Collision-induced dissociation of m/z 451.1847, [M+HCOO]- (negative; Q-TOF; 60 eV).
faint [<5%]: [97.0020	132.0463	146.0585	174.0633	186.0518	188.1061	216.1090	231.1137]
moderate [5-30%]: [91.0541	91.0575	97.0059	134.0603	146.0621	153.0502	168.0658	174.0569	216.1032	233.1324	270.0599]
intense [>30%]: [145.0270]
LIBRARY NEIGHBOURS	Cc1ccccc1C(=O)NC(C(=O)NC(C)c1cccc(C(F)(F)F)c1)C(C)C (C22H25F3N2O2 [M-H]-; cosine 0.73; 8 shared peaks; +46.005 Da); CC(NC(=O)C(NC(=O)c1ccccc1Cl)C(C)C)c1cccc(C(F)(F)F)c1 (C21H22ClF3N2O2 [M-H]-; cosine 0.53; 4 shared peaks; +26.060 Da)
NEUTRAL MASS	406.1868
FORMULA	C22H25F3N2O2
PRECURSOR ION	C23H26F3N2O4-
FRAGMENTS	145.0270 C7H4F3-; 134.0603 C8H8NO-; 91.0541 C7H7-
GROUPS	amide, benzene ring, trifluoromethyl
SMILES	Cc1ccccc1C(=O)NC(C(=O)NC(C)c1ccc(C(F)(F)F)cc1)C(C)C
